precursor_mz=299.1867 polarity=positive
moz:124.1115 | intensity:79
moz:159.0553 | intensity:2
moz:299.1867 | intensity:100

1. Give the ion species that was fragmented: [M+H]+
2. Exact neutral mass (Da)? 298.1794
3. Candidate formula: C17H22N4O
4. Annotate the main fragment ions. 124.1115 C8H14N+
5. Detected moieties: amide; secondary amine; benzene ring; piperidine; pyrazole
6. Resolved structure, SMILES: Cn1nc(C(=O)NC2CC3CCCC(C2)N3)c2ccccc21
7. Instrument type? Orbitrap ID-X
8. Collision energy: 20% (normalized)
